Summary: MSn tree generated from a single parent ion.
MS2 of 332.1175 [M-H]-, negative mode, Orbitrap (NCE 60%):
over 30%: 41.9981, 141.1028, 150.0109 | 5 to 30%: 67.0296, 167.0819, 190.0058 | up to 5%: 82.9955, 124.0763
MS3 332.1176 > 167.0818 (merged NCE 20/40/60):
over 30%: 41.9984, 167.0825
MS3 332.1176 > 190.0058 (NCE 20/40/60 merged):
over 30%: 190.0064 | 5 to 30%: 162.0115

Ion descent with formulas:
C17H19ClN3O2- -(C9H8ClN)-> C8H11N2O2-
C17H19ClN3O2- -(C7H14N2O)-> C10H5ClNO-
1. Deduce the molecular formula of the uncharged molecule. C17H20ClN3O2
2. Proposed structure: NC(=O)C1(NC(=O)Cn2ccc3ccc(Cl)cc32)CCCCC1
